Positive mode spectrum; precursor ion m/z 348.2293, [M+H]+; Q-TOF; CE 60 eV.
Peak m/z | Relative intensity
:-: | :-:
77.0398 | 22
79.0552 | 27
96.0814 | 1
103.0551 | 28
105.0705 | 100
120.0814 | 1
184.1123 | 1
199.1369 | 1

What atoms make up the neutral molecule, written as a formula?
C19H29N3O3
Predicted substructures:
amide, alcohol, tertiary amine, benzene ring, piperidine, morpholine
Which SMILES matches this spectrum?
NC(=O)CC1(O)CCCN(Cc2cccc(CN3CCOCC3)c2)C1
Compound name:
2-[3-hydroxy-1-({3-[(morpholin-4-yl)methyl]phenyl}methyl)piperidin-3-yl]acetamide
